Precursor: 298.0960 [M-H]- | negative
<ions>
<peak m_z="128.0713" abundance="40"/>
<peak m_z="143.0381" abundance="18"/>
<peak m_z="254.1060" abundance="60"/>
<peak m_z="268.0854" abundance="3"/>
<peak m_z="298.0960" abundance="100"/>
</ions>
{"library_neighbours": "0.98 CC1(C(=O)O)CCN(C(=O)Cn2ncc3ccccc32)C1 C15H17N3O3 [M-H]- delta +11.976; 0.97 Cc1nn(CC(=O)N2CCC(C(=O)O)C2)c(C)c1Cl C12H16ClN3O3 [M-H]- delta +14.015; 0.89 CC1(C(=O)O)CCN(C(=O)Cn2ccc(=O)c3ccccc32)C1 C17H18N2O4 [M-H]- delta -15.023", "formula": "C13H18ClN3O3", "neutral_losses": "CH2O (formaldehyde) to 268.0854, CO2 (carbon dioxide) to 254.1060", "smiles": "Cc1nn(CC(=O)N2CCC(C)(C(=O)O)C2)c(C)c1Cl", "instrument": "Bruker timsTOF Pro 2", "collision_energy": "20 eV", "ccs": "185.0"}
